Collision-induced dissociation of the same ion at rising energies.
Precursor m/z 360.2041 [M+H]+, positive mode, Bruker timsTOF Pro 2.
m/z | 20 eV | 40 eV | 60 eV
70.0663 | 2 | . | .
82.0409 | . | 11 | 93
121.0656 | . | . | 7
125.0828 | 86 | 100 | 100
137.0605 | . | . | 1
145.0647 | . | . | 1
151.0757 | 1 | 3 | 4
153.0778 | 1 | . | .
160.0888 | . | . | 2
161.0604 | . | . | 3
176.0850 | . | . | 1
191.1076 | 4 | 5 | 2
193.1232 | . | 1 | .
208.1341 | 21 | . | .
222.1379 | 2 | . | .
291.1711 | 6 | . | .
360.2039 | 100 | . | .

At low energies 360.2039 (C18H26N5O3+) dominates the spectrum; 125.0828 (C5H9N4+) does so at high energies.
FRAGMENTS	208.1341 C12H18NO2+; 125.0828 C5H9N4+; 82.0409 C3H4N3+
FORMULA	C18H25N5O3
SMILES	COc1ccc(C2CCCN2C(=O)CN(C)Cc2nnc[nH]2)c(OC)c1
NAME	1-[2-(2,4-dimethoxyphenyl)pyrrolidin-1-yl]-2-{methyl[(4H-1,2,4-triazol-3-yl)methyl]amino}ethan-1-one
